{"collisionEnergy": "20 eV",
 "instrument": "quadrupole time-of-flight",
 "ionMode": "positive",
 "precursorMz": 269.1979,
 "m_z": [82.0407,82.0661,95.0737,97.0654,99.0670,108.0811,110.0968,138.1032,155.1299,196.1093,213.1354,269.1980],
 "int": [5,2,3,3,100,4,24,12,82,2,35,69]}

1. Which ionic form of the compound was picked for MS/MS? [M+H]+
2. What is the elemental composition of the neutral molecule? C13H24N4O2
3. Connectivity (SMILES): CC(C)(C)n1cc(CNC2(CO)CCOCC2)nn1
